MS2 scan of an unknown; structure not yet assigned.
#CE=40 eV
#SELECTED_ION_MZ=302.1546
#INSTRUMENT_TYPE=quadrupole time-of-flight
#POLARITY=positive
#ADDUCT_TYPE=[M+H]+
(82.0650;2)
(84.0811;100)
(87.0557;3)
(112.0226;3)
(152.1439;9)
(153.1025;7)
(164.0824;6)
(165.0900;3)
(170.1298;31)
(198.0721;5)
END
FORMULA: C13H23N3O3S
GROUPS: sulfonamide; urea; piperidine
SMILES: N1(C2CCCN(S(=O)(=O)C3CC(C)C3)C2)CCNC1=O
NAME: 1-{1-[(3-methylcyclobutyl)sulfonyl]piperidin-3-yl}imidazolidin-2-one
